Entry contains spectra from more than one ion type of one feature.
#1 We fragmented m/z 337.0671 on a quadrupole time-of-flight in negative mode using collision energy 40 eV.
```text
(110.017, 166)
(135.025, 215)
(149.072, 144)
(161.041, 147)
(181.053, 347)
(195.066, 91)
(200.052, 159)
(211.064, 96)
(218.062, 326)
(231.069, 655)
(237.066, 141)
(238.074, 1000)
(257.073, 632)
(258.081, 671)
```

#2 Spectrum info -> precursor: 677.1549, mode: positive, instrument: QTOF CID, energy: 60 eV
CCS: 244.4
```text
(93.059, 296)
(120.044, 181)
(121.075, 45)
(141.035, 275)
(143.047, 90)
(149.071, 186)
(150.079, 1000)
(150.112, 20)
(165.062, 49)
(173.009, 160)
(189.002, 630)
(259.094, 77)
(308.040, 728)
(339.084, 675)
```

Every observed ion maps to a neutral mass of 338.0744 from 337.0671 as [M-H]-, 338.0738 from 677.1549 as [2M+H]+.
FORMULA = C15H15FN2O4S
FRAGMENTS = from the [2M+H]+ precursor, 150.079 C8H10N2O+, 149.071 C8H9N2O+, 121.075 C7H9N2+, 120.044 C7H6NO+
SMILES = CNC(=O)c1cccc(NS(=O)(=O)c2ccc(OC)cc2F)c1
